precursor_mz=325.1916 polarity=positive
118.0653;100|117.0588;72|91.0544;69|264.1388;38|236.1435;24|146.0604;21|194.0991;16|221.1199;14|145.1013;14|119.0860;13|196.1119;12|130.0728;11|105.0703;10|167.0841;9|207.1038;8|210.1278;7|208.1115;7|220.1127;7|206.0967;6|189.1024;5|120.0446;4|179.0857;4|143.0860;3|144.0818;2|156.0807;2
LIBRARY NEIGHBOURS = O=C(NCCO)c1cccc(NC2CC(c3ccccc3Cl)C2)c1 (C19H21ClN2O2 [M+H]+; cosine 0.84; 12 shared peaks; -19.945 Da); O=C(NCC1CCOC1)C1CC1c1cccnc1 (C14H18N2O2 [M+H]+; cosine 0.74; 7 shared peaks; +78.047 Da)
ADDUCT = [M+H]+
FORMULA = C20H24N2O2
FRAGMENTS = 264.1388 C18H18NO+; 236.1435 C17H18N+; 221.1199 C16H15N+; 146.0604 C9H8NO+; 145.1013 C11H13+; 118.0653 C8H8N+; 117.0588 C8H7N+; 91.0544 C7H7+
DIAGNOSTIC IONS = 91.0544 = benzyl/tropylium
GROUPS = amide, alcohol, aniline nitrogen, benzene ring
SMILES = Cc1cccc(C2CC(Nc3cccc(C(=O)NCCO)c3)C2)c1
INSTRUMENT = Bruker timsTOF Pro 2
COLLISION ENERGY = 40 eV
CCS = 194.1
